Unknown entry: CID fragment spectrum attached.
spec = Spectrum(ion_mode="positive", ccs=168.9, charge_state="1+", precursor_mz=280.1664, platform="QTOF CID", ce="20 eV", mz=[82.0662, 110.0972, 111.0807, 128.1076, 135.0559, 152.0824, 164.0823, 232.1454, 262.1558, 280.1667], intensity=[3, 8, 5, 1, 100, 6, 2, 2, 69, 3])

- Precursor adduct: [M+H]+
- m/z 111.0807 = C7H11O+
- Identify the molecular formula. C14H21N3O3
- double_bond_equivalents: 6
- What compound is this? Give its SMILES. O=C(NCCC1(O)CCCOC1)c1cnn(C2CC2)c1
